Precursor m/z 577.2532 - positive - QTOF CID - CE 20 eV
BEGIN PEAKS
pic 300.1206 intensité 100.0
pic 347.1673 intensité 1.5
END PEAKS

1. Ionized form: [2M+Na]+
2. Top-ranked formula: C15H19NO4
3. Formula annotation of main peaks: 300.1206 C15H19NNaO4+
